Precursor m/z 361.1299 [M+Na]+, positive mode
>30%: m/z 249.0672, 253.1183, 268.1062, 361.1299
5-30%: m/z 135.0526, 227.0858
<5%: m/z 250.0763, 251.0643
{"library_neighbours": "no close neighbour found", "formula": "C15H22N4O3S", "fragments": "249.0672 C10H14N2NaO2S+; 135.0526 C5H8N2NaO+", "smiles": "CCCc1nc(CNc2ccc(C)c(S(=O)(=O)N(C)C)c2)no1", "instrument": "Bruker timsTOF Pro 2", "collision_energy": "20 eV", "ccs": "183.7"}
